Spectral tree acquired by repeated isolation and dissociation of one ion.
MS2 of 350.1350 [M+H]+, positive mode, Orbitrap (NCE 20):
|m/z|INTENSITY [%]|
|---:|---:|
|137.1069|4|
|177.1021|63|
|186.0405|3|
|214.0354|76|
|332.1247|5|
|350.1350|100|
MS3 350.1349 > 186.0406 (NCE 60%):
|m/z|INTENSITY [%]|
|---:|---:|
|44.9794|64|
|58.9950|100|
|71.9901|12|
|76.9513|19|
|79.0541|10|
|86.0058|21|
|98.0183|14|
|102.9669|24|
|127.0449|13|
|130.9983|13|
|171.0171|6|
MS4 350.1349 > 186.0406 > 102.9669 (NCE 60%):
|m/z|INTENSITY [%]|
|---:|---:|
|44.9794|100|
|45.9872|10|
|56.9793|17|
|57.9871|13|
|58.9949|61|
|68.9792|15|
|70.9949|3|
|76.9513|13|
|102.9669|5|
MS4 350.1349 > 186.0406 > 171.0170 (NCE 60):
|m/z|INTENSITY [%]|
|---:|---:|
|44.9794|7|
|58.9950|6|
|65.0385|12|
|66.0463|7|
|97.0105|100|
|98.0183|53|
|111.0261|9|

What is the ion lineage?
C17H24N3OS2+ -(C9H12N2O)-> C8H12NS2+ -(CH3)-> C7H9NS2+
formula	C17H23N3OS2
name	2-[(4-tert-butyl-1,3-thiazol-2-yl)sulfanyl]-N-[4-(dimethylamino)phenyl]acetamide
smiles	CN(C)c1ccc(NC(=O)CSc2nc(C(C)(C)C)cs2)cc1
